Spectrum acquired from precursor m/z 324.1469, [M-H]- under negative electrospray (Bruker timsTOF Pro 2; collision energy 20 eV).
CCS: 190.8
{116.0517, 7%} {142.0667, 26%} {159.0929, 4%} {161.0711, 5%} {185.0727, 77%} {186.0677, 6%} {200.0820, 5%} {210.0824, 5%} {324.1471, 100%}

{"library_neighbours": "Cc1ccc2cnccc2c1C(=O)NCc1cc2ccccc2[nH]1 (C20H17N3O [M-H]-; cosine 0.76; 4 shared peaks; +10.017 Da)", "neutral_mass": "325.1539", "formula": "C17H19N5O2", "smiles": "NC(=O)c1cn(-c2ccc(C(C)NC(=O)C=C3CCC3)cc2)nn1"}
